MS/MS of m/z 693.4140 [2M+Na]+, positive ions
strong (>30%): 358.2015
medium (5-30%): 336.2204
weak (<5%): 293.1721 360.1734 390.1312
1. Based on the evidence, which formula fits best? C17H26FN5O
2. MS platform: Bruker timsTOF Pro 2
3. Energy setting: stepped 20/40/60 eV
4. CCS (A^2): 248.4
